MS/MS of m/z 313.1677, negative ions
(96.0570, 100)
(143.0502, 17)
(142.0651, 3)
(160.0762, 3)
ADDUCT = [M-H]-
CANDIDATE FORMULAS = C17H22N4O2 (+2.2 ppm), C13H27FO7 (+2.8 ppm), C14H26N4O2S (-8.5 ppm), C10H27FN6S2 (+8.6 ppm); 27 CHNOPSFCl formulas within 10 ppm
FORMULA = C17H22N4O2
FRAGMENTS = 143.0502 C10H7O-; 96.0570 C4H6N3-
SMILES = CCn1ncc(C)c1NC(=O)NC1c2ccccc2CCC1O
INSTRUMENT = Bruker timsTOF Pro 2
COLLISION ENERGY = 60 eV
CCS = 178.2
